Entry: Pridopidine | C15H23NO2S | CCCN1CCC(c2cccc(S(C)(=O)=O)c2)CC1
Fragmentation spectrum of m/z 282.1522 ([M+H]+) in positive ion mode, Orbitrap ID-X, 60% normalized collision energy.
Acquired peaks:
56.050 41
70.065 31
129.070 37
161.120 60
174.128 60
203.167 64
240.106 100
282.153 33
